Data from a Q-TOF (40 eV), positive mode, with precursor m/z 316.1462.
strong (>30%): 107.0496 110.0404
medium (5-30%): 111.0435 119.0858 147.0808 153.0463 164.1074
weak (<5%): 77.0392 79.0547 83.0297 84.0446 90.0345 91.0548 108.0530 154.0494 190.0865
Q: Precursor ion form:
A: [M+H]+
Q: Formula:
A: C17H18FN3O2
Q: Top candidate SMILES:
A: CC1CN(C(=O)NCc2ccc(F)cn2)Cc2ccccc2O1
